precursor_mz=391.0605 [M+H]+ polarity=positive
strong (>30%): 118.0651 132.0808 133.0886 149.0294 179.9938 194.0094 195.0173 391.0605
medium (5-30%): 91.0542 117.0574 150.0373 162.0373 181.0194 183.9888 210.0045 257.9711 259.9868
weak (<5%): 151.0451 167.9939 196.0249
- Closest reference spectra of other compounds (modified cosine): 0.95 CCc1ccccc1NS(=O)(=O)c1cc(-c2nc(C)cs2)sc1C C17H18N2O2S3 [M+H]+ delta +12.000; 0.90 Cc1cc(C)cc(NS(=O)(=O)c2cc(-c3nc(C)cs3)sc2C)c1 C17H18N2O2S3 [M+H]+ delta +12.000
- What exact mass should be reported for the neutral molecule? 390.0530
- Which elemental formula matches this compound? C18H18N2O2S3
- Chemical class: Organoheterocyclic compounds > Indoles and derivatives
- Molecular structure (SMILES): Cc1csc(-c2cc(S(=O)(=O)N3c4ccccc4CC3C)c(C)s2)n1
- MS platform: Orbitrap ID-X
- Energy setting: NCE 20/30/60 merged
